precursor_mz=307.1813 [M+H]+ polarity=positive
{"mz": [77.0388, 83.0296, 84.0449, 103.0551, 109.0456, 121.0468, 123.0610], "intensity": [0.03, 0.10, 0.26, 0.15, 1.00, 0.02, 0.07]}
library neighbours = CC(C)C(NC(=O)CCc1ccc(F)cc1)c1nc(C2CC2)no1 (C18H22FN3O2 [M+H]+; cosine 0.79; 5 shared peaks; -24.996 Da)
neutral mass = 306.1744
formula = C17H23FN2O2
rdbe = 7
smiles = N1C(=O)CCC1C(=O)NC(CC(C)(C)C)c1ccc(F)cc1
instrument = Bruker timsTOF Pro 2
collision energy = 60 eV
ccs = 202.6
